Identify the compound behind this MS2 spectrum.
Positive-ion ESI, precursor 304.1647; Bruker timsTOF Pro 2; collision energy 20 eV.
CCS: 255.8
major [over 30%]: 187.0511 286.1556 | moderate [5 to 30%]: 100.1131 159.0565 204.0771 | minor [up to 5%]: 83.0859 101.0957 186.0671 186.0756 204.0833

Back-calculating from [M+H]+, 304.1647 - 1.0073 yields a neutral mass of 303.1574 Da.
20 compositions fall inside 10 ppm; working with C16H21N3O3 (-2.9 ppm; RDBE 8).
Candidate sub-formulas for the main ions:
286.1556 C16H20N3O2+, loss of water (H2O)
204.0771 C10H10N3O2+, loss of C6H12O
187.0511 C10H7N2O2+, loss of C6H15NO
159.0565 C9H7N2O+, loss of C7H15NO2
100.1131 C6H14N+, loss of C10H8N2O3
For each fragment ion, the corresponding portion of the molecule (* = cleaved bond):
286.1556 *C(C)(C)C(C)(C)NC(=O)Cn1ncc2ccccc2c1=O
204.0771 *NC(=O)Cn1ncc2ccccc2c1=O
187.0511 *C(=O)Cn1ncc2ccccc2c1=O
159.0565 *Cn1ncc2ccccc2c1=O
Identified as N-(3-hydroxy-2,3-dimethylbutan-2-yl)-2-(1-oxo-1,2-dihydrophthalazin-2-yl)acetamide (C16H21N3O3); SMILES: CC(C)(O)C(C)(C)NC(=O)Cn1ncc2ccccc2c1=O
